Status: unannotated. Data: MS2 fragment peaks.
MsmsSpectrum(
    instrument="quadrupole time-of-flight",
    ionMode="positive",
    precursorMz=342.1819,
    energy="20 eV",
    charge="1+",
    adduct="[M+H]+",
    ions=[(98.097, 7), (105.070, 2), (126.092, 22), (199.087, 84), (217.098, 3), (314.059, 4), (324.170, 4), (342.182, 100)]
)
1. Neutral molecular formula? C19H23N3O3
2. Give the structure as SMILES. CC1CCC(C(=O)O)CN1C(=O)c1ccn(CCc2ccccc2)n1
